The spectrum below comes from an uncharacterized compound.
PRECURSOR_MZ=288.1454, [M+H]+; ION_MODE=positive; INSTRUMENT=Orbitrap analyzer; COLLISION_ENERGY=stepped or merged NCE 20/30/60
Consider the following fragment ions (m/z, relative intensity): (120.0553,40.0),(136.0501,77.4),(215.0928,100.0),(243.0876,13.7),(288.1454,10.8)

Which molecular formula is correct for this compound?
C14H17N5O2
What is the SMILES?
CN(C)C(=O)C1CCCN1C(=O)c1nccn2ccnc12
